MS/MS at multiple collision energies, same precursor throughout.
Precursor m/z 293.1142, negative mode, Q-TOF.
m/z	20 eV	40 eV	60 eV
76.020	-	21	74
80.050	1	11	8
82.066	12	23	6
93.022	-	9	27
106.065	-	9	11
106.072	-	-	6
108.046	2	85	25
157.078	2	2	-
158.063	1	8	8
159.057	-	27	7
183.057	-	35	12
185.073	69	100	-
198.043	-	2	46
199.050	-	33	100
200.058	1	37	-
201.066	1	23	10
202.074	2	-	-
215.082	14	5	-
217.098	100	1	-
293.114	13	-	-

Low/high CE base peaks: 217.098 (C12H13N2O2-) / 199.050 (C11H7N2O2-).
{"adduct": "[M-H]-", "formula": "C14H18N2O5", "smiles": "COCC1(C(=O)O)CCCN1C(=O)c1ccc(OC)nc1"}
